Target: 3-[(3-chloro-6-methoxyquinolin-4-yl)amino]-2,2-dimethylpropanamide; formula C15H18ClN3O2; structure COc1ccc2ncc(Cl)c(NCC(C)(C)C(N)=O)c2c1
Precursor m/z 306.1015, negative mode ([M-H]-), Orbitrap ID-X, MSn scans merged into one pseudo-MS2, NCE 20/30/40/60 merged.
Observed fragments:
m/z	intensity [%]
57.034	9
86.061	58
184.051	3
192.009	27
207.033	11
270.124	5
288.091	8
306.101	100
